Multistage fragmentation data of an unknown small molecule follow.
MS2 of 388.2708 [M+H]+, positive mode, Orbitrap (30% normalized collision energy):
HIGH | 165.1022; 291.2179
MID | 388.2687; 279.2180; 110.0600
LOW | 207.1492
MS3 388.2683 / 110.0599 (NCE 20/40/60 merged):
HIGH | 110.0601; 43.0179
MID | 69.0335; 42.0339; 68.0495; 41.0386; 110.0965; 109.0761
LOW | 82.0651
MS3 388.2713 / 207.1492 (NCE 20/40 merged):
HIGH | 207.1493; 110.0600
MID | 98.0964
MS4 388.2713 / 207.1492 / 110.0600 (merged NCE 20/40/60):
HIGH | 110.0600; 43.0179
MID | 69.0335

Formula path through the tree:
C21H34N5O2+, minus C15H26N4O gives C6H8NO+
C21H34N5O2+, minus C9H15N3O gives C12H19N2O+, minus C6H11N gives C6H8NO+
Question: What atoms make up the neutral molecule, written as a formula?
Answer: C21H33N5O2
Question: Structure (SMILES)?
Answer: n1c(CN2CCC(CNC(=O)c3cn(C)nc3C(C)(C)C)CC2)oc(C)c1C
